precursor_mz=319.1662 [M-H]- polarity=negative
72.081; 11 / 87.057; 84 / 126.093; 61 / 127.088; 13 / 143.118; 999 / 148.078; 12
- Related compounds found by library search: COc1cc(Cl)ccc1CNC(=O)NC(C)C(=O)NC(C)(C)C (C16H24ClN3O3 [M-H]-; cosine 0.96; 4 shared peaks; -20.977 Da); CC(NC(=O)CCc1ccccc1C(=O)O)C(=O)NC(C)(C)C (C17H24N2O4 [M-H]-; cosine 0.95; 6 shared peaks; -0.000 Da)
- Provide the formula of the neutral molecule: C17H24N2O4
- Ion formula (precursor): C17H23N2O4-
- What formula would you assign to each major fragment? 143.118 C7H15N2O-, 126.093 C7H12NO-, 87.057 C3H7N2O-
- Write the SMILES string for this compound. CC(NC(=O)CCc1ccc(C(=O)O)cc1)C(=O)NC(C)(C)C
- Identify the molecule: 4-(2-{[1-(tert-butylcarbamoyl)ethyl]carbamoyl}ethyl)benzoic acid
- Instrument: Bruker timsTOF Pro 2
- CE: 40 eV
- CCS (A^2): 183.5
